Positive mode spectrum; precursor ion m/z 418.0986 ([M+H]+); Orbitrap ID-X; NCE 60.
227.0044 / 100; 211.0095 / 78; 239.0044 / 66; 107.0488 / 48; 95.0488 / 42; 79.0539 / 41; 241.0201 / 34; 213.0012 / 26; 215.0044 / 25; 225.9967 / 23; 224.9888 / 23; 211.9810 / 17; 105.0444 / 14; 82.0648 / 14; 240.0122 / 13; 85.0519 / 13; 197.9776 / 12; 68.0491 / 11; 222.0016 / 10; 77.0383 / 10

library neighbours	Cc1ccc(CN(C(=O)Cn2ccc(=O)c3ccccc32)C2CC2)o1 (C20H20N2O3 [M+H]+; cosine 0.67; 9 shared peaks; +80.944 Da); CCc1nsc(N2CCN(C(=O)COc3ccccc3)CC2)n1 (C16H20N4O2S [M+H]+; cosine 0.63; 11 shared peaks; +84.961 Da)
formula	C20H20ClN3O3S
fragments	239.0044 C10H8ClN2OS+, 227.0044 C9H8ClN2OS+, 211.0095 C9H8ClN2S+, 107.0488 C7H7O+, 95.0488 C6H7O+
smiles	COc1ccc(Cl)c2sc(N3CCN(C(=O)COc4ccccc4)CC3)nc12
